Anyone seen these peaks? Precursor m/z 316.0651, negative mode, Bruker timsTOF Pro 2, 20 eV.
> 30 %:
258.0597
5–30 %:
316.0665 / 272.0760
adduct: [M-H]-
fragments: 272.0760 C15H14NO2S-, 258.0597 C14H12NO2S-
formula: C16H15NO4S
groups: carboxylic acid, amide, benzene ring, thiophene
smiles: O(CC(=O)O)c1cccc(NC(=O)C2CC2c2ccsc2)c1
